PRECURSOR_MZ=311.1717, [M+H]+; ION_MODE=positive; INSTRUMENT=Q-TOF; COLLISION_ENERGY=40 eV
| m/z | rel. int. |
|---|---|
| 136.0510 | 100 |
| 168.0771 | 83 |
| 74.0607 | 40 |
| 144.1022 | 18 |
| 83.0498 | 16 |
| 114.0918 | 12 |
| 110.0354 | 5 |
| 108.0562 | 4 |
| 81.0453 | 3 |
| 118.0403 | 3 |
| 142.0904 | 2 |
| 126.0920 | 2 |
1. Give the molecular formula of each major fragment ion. 168.0771 C7H10N3O2+; 144.1022 C7H14NO2+; 136.0510 C6H6N3O+; 114.0918 C6H12NO+; 110.0354 C4H4N3O+; 108.0562 C5H6N3+; 83.0498 C5H7O+; 74.0607 C3H8NO+
2. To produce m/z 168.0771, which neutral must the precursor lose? C7H13NO2
3. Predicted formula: C14H22N4O4
4. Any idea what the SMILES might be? COCCn1ccc(NC(=O)N2CCOC3(CCOC3)C2)n1
